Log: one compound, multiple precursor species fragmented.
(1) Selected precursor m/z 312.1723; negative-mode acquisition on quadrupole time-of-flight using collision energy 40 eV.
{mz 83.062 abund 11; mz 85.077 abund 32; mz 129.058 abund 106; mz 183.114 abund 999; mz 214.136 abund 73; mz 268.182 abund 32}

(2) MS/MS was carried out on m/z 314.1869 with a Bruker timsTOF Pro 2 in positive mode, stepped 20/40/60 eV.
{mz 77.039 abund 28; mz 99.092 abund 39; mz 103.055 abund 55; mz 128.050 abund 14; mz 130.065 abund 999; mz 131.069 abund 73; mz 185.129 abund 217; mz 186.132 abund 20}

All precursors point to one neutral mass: 313.1796 from 312.1723 as [M-H]-, 313.1796 from 314.1869 as [M+H]+.
What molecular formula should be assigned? C18H23N3O2. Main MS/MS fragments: from the [M-H]- precursor, 268.182 C17H22N3-, 214.136 C13H16N3-, 183.114 C9H15N2O2-, 129.058 C9H7N-, 85.077 C4H9N2-. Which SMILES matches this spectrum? C1CC1(CN1CCN(Cc2cc3ccccc3[nH]2)CC1)C(=O)O. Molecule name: 1-({4-[(1H-indol-2-yl)methyl]piperazin-1-yl}methyl)cyclopropane-1-carboxylic acid.
